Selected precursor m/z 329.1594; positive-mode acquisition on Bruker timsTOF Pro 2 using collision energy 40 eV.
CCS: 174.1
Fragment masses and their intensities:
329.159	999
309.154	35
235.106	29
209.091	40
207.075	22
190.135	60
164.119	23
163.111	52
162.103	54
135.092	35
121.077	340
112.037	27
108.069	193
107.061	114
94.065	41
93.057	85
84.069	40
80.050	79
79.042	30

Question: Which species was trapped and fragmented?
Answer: [M+H]+
Question: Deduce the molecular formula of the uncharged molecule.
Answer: C15H19F3N4O
Question: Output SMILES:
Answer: O=C1C(N2CCN(c3ccncc3)CC2)CCN1CC(F)(F)F
Question: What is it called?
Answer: 3-[4-(pyridin-4-yl)piperazin-1-yl]-1-(2,2,2-trifluoroethyl)pyrrolidin-2-one
